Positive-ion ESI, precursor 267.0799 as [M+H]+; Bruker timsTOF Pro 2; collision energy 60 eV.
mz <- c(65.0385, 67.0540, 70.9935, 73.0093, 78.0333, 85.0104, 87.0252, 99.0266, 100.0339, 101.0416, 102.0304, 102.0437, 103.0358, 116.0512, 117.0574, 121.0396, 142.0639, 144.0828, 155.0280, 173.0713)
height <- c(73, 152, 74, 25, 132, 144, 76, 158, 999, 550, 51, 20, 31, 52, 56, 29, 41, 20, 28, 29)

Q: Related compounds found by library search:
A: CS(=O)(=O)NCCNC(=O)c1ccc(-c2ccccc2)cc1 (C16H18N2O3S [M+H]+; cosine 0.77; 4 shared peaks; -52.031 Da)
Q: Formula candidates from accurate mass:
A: C12H14N2O3S (+0.4 ppm), C17H11FO2 (-6.3 ppm), C9H13ClF2N4O (-7.4 ppm), C12H11FN2O4 (+8.8 ppm), C12H14F4S (-9.8 ppm); 32 CHNOPSFCl formulas within 10 ppm
Q: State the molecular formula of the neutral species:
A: C12H14N2O3S
Q: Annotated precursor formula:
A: C12H15N2O3S+
Q: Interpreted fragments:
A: 101.0416 C5H9S+, 100.0339 C5H8S+, 99.0266 C5H7S+, 87.0252 C4H7S+, 85.0104 C4H5S+, 78.0333 C5H4N+, 70.9935 C3H3S+, 67.0540 C5H7+
Q: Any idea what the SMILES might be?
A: O=C(NCC1CCCS1)c1ccc(C(=O)O)nc1
Q: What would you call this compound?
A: 5-{[(thiolan-2-yl)methyl]carbamoyl}pyridine-2-carboxylic acid
